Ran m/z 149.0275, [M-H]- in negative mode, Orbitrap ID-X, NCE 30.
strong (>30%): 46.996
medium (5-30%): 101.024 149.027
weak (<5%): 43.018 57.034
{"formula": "C5H10O3S", "neutral_losses": "CH4S (methanethiol) to 101.024", "class": "Lipids and lipid-like molecules > Fatty Acyls", "np_class": "Fatty acids > Fatty Acids and Conjugates", "groups": "carboxylic acid; alcohol; thioether", "smiles": "CSCCC(O)C(=O)O", "name": "2-Hydroxy-4-(methylthio)butyric acid", "reported_from": "Arabidopsis thaliana"}
